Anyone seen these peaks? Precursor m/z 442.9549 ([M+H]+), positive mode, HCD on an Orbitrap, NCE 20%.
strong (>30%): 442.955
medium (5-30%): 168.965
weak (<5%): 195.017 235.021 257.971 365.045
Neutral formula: C16H15BrN2O2S3. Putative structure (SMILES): Cc1nc(-c2cc(S(=O)(=O)NCc3ccc(Br)cc3)c(C)s2)cs1.
